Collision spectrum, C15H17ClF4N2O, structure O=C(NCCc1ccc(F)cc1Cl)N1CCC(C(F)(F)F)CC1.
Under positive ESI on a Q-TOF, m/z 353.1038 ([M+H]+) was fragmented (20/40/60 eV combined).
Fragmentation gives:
# +++ [> 30 %]
154.085 [C6H11F3N+] 180.064 [C7H9F3NO+] 353.105 [C15H18ClF4N2O+]
# ++ [5–30 %]
97.046 101.039 117.052 [C6H7F2+] 118.047 [C5H6F2N+] 134.079 [C6H10F2N+] 138.054 [C5H7F3N+] 157.022
# + [≤ 5 %]
77.020 [C3H3F2+] 102.047 [C8H6+] 114.072 [C6H9FN+] 121.046 137.016 137.058 [C6H8F3+]
